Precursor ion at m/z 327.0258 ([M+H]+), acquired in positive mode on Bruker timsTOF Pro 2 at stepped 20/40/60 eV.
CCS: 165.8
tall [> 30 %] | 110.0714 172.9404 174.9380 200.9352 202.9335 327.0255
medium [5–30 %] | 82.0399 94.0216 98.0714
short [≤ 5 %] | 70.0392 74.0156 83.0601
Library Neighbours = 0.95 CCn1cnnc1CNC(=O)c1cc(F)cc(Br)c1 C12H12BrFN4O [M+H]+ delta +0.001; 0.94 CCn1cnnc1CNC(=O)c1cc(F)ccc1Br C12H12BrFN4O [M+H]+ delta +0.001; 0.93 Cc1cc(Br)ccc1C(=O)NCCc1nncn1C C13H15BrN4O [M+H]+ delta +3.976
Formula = C12H12BrFN4O
Fragments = 200.9352 C7H3BrFO+; 172.9404 C6H3BrF+; 110.0714 C5H8N3+; 98.0714 C4H8N3+; 94.0216 C6H3F+
Groups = amide, benzene ring, aryl fluoride, aryl bromide
Smiles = CCn1cnnc1CNC(=O)c1cc(Br)ccc1F
